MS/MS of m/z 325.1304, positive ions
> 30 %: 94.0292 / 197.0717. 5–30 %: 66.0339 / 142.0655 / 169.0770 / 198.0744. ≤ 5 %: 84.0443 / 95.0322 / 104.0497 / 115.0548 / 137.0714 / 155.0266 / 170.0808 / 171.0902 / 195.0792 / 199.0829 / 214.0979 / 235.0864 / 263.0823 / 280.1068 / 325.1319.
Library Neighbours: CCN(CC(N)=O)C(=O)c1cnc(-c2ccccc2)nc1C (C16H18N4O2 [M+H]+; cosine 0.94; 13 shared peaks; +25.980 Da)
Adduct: [M+H]+
Neutral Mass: 324.1222
Formula: C17H16N4O3
Rdbe: 12
Groups: amide, imide, benzene ring, pyrimidine
Smiles: C1(=O)CCC(NC(=O)c2cnc(-c3ccccc3)nc2C)C(=O)N1
Instrument: Bruker timsTOF Pro 2
Collision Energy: 40 eV
Ccs: 182.6
